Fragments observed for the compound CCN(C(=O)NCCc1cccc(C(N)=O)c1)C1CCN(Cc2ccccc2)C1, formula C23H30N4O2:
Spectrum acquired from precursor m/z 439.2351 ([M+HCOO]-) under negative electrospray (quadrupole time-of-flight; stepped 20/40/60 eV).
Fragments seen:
**Weak, 0-5%** 189.0218
**Medium, 5-30%** 439.2368
**Strong, 30-100%** 189.0651 [C10H9N2O2-]	189.0694	393.2293 [C23H29N4O2-]
